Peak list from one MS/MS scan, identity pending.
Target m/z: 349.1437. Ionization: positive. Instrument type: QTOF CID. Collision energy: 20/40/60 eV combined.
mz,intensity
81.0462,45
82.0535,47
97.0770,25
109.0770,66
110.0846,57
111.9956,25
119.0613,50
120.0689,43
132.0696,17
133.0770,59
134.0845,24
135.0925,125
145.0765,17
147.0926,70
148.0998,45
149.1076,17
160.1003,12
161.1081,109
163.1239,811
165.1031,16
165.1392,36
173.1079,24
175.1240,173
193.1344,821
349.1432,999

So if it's [M+H]+, the molecule itself is 349.1437 - 1.0073 = 348.1364 Da.
Accurate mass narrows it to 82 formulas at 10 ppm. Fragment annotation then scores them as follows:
C13H22FN4O4P +0.4 ppm, 100%
C12H18F2N6O4 +1.9 ppm, 100%
C17H21ClN4O2 +3.2 ppm, 100%
C16H21N4O3P +3.7 ppm, 100%
Fragment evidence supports C17H21ClN4O2 and C12H18F2N6O4 equally; accepted formula C17H21ClN4O2 at +3.2 ppm with RDBE 9.
Main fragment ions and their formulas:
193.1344 C11H17N2O+, loss of C6H5ClN2O
163.1239 C10H15N2+, loss of C7H7ClN2O2
161.1081 C10H13N2+, loss of C7H9ClN2O2
148.0998 C9H12N2+, loss of C8H10ClN2O2
135.0925 C8H11N2+, loss of C9H11ClN2O2
119.0613 C7H7N2+, loss of C10H15ClN2O2
110.0846 C6H10N2+, loss of C11H12ClN2O2
109.0770 C6H9N2+, loss of C11H13ClN2O2
82.0535 C4H6N2+, loss of C13H16ClN2O2
Solution: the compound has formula C17H21ClN4O2 and SMILES CCn1ccnc1C(NC(=O)c1ccc(Cl)cn1)C1CCOCC1.
